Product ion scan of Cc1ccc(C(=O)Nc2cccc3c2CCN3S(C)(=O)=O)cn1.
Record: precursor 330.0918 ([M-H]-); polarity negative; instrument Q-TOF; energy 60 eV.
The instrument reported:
> (92.049, 0.31) = C6H6N-
> (114.035, 0.03) = C8H4N-
> (130.054, 0.07) = C8H6N2-
> (131.061, 0.03) = C8H7N2-
> (157.040, 1.00) = C9H5N2O-
> (232.087, 0.05) = C15H10N3-
> (250.098, 0.42) = C15H12N3O-
